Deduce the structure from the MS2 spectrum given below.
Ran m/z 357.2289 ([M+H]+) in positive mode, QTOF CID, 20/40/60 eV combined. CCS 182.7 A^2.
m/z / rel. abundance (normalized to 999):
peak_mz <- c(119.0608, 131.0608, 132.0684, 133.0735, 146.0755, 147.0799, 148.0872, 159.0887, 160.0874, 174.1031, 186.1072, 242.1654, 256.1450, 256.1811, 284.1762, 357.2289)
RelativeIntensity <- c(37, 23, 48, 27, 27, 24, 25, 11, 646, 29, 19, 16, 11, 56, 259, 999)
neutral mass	356.2212
fragments	284.1762 C17H22N3O+; 256.1811 C16H22N3+; 160.0874 C9H10N3+
formula	C20H28N4O2
rdbe	9
groups	amide; aniline nitrogen; benzene ring; piperidine; imidazole
smiles	CN(C)C(=O)C1CCC(C2CCN(c3nc4ccccc4n3C)CC2)O1
